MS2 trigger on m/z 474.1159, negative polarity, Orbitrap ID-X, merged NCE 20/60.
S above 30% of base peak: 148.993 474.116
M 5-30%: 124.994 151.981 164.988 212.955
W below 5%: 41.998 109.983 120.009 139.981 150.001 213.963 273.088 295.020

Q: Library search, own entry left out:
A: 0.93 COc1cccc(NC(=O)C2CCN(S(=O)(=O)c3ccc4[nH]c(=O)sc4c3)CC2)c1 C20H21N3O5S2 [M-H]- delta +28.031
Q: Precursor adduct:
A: [M-H]-
Q: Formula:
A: C22H25N3O5S2
Q: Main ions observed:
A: 213.963 C7H4NO3S2-; 212.955 C7H3NO3S2-; 150.001 C7H4NOS-; 148.993 C7H3NOS-
Q: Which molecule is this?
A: N-[(4-ETHOXYPHENYL)METHYL]-1-[(2-OXO-2,3-DIHYDRO-1,3-BENZOTHIAZOL-6-YL)SULFONYL]PIPERIDINE-4-CARBOXAMIDE
Q: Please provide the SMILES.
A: N(Cc1ccc(OCC)cc1)C(=O)C1CCN(S(=O)(=O)c2ccc3[nH]c(=O)sc3c2)CC1
